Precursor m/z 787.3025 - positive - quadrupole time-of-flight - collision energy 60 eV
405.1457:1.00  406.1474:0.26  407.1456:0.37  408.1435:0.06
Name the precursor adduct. [2M+Na]+. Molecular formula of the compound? C21H23ClN4O.
